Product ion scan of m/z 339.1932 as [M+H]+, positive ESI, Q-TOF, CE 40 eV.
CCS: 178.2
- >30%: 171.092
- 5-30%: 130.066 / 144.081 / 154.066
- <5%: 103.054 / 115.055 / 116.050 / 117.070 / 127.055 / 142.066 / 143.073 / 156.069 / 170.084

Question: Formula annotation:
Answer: C18H22N6O
Question: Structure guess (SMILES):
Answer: COC1CN(Cc2cn(C)nc2-c2ccccc2)CC1c1c[nH]nn1
